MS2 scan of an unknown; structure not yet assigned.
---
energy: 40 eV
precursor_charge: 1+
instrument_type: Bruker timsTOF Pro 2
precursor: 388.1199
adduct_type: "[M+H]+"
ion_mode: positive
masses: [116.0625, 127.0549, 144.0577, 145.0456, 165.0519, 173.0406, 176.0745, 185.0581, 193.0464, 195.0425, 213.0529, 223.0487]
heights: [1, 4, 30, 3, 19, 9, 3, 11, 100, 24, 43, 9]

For [M+H]+ the neutral molecule weighs 388.1199 - 1.0073 = 387.1126.
Elemental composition C18H20F3NO3S (+2.6 ppm, RDBE 8), picked from 129 formulas within 10 ppm.
What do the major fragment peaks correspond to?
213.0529 C11H8F3O+, loss of C7H13NO2S
195.0425 C11H6F3+, loss of C7H15NO3S
193.0464 C11H7F2O+, loss of C7H14FNO2S
185.0581 C10H8F3+, loss of C8H13NO3S
Give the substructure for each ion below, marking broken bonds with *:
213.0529 *C(=O)C1CC1c1ccccc1C(F)(F)F
185.0581 *C1CC1c1ccccc1C(F)(F)F
Structure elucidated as C(=O)(C1CC1c1ccccc1C(F)(F)F)N(C1CC1)C1CCS(=O)(=O)C1; its formula is C18H20F3NO3S.
